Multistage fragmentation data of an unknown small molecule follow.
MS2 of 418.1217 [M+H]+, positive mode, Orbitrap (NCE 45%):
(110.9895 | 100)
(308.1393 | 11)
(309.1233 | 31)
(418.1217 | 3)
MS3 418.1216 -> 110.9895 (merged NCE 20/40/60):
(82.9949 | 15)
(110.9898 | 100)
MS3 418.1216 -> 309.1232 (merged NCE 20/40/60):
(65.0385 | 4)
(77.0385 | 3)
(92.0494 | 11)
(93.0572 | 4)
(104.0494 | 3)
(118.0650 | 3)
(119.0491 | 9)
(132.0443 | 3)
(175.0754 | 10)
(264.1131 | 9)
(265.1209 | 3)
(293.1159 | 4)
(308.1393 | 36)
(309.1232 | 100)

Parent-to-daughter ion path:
C23H20N3O3S+ -(C18H17N3O2)-> C5H3OS+
Molecular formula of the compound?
C23H19N3O3S
Inferred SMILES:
COc1ccc(-c2c(NC(=O)c3cccs3)n(-c3ccccc3)nc(C)c2=O)cc1
